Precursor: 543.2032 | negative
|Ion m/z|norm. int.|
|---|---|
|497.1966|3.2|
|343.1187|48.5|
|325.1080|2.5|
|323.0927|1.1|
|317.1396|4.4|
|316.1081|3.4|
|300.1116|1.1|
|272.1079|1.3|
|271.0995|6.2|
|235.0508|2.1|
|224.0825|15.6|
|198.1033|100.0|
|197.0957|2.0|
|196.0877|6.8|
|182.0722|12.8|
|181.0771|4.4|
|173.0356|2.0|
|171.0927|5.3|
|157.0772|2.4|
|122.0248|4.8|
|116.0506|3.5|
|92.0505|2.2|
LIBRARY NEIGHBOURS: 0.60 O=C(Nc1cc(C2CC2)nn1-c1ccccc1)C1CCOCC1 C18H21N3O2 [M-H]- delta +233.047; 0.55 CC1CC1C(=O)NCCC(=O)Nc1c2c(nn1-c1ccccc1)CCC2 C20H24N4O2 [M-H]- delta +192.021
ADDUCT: [M+HCOO]-
CANDIDATE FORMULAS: C32H26N4O2 (-1.2 ppm), C21H36F6O2S2 (-2.2 ppm), C16H35Cl2F3N8S (+3.1 ppm); 166 CHNOPSFCl formulas within 5 ppm
FORMULA: C32H26N4O2
FRAGMENTS: 343.1187 C20H15N4O2-, 317.1396 C19H17N4O-, 271.0995 C17H11N4-, 224.0825 C13H10N3O-, 198.1033 C12H12N3-, 196.0877 C12H10N3-, 182.0722 C11H8N3-, 171.0927 C11H11N2-
NAME: Conivaptan
SMILES: Cc1nc2c([nH]1)CCN(C(=O)c1ccc(NC(=O)c3ccccc3-c3ccccc3)cc1)c1ccccc1-2
INSTRUMENT: Orbitrap ID-X
COLLISION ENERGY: NCE 60
